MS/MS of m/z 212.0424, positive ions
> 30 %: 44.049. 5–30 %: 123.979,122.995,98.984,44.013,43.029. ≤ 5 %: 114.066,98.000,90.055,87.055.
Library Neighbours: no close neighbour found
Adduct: [M+H]+
Neutral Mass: 211.0358
Formula: C4H10N3O5P
Rdbe: 2
Class: Amino acids, peptides, and analogues
Np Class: Amino acids and Peptides; Small peptides
Smiles: CN(CC(=O)O)C(N)=NP(=O)(O)O
Name: Phosphocreatine
Instrument: Orbitrap ID-X
Collision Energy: NCE 60
